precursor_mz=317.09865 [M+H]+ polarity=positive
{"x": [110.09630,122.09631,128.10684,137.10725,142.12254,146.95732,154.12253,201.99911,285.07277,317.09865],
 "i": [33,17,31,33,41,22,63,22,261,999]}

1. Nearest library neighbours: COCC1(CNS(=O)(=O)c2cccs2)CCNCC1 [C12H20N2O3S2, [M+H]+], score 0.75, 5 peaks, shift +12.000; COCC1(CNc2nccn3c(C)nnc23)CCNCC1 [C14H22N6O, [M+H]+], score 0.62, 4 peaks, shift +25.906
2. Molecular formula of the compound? C13H20N2O3S2
3. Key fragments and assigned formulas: 285.07277 C12H17N2O2S2+, 154.12253 C9H16NO+, 142.12254 C8H16NO+, 137.10725 C8H13N2+, 110.09630 C7H12N+
4. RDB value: 5
5. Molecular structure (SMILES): COC1CCN(C2CN(S(=O)(=O)c3cccs3)C2)CC1
6. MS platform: Orbitrap ID-X
7. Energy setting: 20% (normalized)
